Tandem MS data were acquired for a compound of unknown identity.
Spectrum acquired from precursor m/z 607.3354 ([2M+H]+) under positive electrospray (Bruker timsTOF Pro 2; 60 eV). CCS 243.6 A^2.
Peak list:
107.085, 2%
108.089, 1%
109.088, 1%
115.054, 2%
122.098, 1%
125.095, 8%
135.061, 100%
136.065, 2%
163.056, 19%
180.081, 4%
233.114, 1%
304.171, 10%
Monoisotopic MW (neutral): 303.1635. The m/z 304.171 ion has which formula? C18H23FNO2+. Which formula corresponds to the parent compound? C18H22FNO2. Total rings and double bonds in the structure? 8. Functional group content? amide, benzene ring, aryl fluoride. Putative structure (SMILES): CC1(C)C(NC(=O)C2(c3cccc(F)c3)CC2)C2CCOC21.
